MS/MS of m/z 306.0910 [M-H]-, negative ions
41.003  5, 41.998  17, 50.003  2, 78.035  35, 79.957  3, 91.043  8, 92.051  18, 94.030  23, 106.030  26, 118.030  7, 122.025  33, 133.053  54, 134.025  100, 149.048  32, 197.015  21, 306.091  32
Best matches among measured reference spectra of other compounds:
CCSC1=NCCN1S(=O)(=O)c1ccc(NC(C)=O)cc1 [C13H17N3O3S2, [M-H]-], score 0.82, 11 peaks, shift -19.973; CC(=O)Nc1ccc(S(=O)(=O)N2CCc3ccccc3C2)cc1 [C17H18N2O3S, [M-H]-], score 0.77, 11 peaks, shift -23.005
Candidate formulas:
C17H13F4N (-0.4 ppm), C12H19F2N3S2 (-1.9 ppm), C7H20ClFN5O3P (+2.1 ppm), C14H17N3O3S (-2.6 ppm), C22H13NO (-4.7 ppm); 24 CHNOPSFCl formulas within 5 ppm
Formula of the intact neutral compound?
C14H17N3O3S
What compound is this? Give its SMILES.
CCc1nc(C)cn1S(=O)(=O)c1ccc(NC(C)=O)cc1
Which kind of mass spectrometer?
Orbitrap ID-X, MSn scans merged into one pseudo-MS2
Energy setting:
merged NCE 20/30/40/60
